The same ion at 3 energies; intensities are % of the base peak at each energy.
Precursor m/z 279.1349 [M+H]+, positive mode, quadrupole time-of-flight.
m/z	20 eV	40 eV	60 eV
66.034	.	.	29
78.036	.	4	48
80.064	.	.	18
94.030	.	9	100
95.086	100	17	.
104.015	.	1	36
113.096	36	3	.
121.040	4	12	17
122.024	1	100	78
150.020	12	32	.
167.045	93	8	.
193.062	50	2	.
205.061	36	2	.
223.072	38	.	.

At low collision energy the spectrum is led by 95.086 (C7H11+); at high energy, 94.030 (C5H4NO+) takes over.
Question: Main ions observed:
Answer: 223.072 C10H11N2O4+, 205.061 C10H9N2O3+, 193.062 C9H9N2O3+, 167.045 C7H7N2O3+, 150.020 C7H4NO3+, 122.024 C6H4NO2+, 121.040 C6H5N2O+, 113.096 C7H13O+
Question: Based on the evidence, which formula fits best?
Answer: C14H18N2O4
Question: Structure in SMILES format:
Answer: OC(=O)c1cccc(C(=O)NC2CCOC(C)(C)C2)n1
